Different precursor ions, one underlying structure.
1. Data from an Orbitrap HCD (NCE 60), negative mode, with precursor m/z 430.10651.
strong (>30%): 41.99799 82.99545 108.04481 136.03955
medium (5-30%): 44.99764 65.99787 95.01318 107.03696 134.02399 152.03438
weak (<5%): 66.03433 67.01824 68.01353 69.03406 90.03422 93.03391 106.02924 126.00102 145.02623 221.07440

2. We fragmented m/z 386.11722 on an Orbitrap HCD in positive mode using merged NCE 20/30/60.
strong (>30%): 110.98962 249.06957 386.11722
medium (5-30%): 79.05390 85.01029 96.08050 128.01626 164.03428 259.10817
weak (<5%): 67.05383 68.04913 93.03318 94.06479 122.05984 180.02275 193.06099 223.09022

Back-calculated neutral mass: 385.1083 from 430.10651 as [M+HCOO]-, 385.1099 from 386.11722 as [M+H]+.
Question: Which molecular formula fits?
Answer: C19H19N3O4S
Question: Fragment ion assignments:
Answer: from the [M+H]+ precursor, 249.06957 C12H13N2O2S+; 128.01626 C5H6NOS+; 110.98962 C5H3OS+; 96.08050 C6H10N+; 79.05390 C6H7+
Question: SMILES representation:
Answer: O=C(NC1CC2CC1N(C(=O)Nc1ccc3c(c1)OCO3)C2)c1cccs1
